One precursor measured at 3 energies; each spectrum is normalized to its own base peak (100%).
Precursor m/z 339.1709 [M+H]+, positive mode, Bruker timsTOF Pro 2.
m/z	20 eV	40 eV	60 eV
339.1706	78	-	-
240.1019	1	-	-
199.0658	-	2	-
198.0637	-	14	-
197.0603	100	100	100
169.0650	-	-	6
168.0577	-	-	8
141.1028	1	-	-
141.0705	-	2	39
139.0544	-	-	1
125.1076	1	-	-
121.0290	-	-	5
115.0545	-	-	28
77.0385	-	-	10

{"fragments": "197.0603 C13H9O2+, 141.0705 C11H9+, 77.0385 C6H5+", "formula": "C20H22N2O3", "smiles": "O=C(c1ccccc1Oc1ccccc1)N1CCN2CC(O)CC2C1", "name": "(7R,8aS)-2-(2-phenoxybenzoyl)-octahydropyrrolo[1,2-a]pyrazin-7-ol"}
